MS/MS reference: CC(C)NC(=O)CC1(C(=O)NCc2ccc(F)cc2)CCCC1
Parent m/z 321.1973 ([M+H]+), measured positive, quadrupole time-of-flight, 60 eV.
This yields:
strong (>30%): 109.045 [C7H6F+]
medium (5-30%): 83.029 83.086 [C6H11+]
weak (<5%): 67.055 [C5H7+] 84.081 [C5H10N+] 126.091 [C7H12NO+]
